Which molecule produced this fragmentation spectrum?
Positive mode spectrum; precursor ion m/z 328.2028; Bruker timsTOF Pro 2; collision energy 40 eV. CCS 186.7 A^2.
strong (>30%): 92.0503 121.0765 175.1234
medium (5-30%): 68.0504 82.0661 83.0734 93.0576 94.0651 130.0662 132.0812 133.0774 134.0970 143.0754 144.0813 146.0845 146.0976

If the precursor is [M+H]+, then M = 328.2028 - 1.0073 = 327.1955 Da.
Searched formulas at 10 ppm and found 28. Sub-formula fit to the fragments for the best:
C12H25N9S +0.5 ppm, 100%
C19H25N3O2 +2.6 ppm, 98%
C12H22FN9O +7.3 ppm, 100%
Fragment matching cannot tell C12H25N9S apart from C19H25N3O2; the correct formula is C19H25N3O2 (+2.6 ppm, RDBE 9).
Fragment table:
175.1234 C11H15N2+, loss of C8H11NO2
144.0813 C10H10N+, loss of C9H16N2O2
121.0765 C7H9N2+, loss of C12H17NO2
93.0576 C6H7N+, loss of C13H19N2O2
92.0503 C6H6N+, loss of C13H20N2O2
Pieces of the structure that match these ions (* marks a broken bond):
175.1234 *C1CCN(Cc2ccccn2)CC1
93.0576 *Cc1ccccn1
92.0503 *Cc1ccccn1
Best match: COc1cc(NC2CCN(Cc3ccccn3)CC2)cc(OC)c1 [C19H25N3O2]
Remember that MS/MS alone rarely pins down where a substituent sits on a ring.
